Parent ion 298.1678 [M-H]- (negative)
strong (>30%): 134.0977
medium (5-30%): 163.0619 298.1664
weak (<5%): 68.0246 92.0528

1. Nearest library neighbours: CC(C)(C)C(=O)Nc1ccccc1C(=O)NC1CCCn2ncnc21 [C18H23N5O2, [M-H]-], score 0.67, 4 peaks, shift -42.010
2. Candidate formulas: C16H21N5O (+1.6 ppm), C11H21F4N5 (+5.9 ppm), C9H26N5O4P (+9.5 ppm); 17 CHNOPSFCl formulas within 10 ppm
3. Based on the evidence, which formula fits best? C16H21N5O
4. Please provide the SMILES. CC(C)c1ccccc1NC(=O)NC1CCCn2ncnc21
5. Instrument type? Bruker timsTOF Pro 2
6. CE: 20/40/60 eV combined
7. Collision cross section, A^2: 177.8
